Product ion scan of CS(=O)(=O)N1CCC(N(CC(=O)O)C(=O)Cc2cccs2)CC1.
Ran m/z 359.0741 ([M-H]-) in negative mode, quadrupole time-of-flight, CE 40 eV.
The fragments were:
{78.9859 | 9 / 84.0815 | 3 / 93.9967 | 7 / 120.0125 | 2 / 122.9905 | 2 / 128.0715 | 5 / 157.0982 | 71 / 191.0855 | 3 / 235.0762 | 100}
